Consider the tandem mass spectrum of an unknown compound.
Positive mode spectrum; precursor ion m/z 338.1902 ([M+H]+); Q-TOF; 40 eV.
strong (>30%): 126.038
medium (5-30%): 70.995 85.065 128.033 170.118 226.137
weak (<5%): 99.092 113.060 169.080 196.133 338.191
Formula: C17H27N3O2S
Groups: amide; tertiary amine; thiazole
Smiles: CCc1nc(CN2CCCN(C(=O)C3CCOCC3)CC2)cs1
